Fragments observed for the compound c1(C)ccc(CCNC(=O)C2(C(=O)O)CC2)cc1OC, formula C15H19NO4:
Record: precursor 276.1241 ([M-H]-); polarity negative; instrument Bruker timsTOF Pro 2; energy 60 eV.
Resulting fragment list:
pic 84.045 / 100
pic 120.057 / 15
pic 146.062 / 6
Collision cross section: 167.9
